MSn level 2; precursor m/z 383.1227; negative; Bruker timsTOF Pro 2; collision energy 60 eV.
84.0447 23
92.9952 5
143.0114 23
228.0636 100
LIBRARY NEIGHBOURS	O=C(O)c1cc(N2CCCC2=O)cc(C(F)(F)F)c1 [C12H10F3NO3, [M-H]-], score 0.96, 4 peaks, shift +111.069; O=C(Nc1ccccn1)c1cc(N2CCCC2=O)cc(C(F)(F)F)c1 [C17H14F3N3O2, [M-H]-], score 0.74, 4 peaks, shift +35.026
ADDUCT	[M-H]-
NEUTRAL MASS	384.1297
FORMULA	C18H19F3N2O4
FRAGMENTS	143.0114 C7H2F3-; 84.0447 C4H6NO-
GROUPS	carboxylic acid; amide; lactam; benzene ring; piperidine; trifluoromethyl
SMILES	O=C(O)C1CCCN(C(=O)c2cc(N3CCCC3=O)cc(C(F)(F)F)c2)C1
